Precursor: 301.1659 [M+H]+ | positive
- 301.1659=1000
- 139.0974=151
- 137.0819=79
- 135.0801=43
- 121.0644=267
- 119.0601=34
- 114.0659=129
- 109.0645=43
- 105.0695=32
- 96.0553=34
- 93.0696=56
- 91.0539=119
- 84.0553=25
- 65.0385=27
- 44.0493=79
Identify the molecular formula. C16H20N4O2. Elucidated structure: COc1ccccc1CCC(=O)N1CCn2c(C)nnc2C1. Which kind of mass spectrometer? Orbitrap ID-X, MSn scans merged into one pseudo-MS2. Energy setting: merged NCE 15/20/40/45/60.
